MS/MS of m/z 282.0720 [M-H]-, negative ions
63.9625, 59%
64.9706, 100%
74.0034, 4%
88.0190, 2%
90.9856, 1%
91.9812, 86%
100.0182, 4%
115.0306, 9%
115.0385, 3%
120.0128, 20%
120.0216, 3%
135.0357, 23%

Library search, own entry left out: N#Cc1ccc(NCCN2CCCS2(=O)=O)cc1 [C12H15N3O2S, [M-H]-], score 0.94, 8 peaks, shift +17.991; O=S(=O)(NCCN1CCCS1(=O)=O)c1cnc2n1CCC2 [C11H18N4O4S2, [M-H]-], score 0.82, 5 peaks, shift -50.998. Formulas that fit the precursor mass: C12H14FN3O2S (+0.7 ppm), C20H10FN (-1.6 ppm), C9H15F2N3O3S (-3.3 ppm), C12H11F2N3O3 (+8.6 ppm), C9H18NO7P (-9.9 ppm); 31 CHNOPSFCl formulas within 10 ppm. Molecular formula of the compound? C12H14FN3O2S. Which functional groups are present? aniline nitrogen; nitrile; sulfonamide; benzene ring; aryl fluoride. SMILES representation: N#Cc1ccc(NCCN2CCCS2(=O)=O)c(F)c1. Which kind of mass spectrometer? Bruker timsTOF Pro 2. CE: 60 eV. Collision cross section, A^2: 159.6.
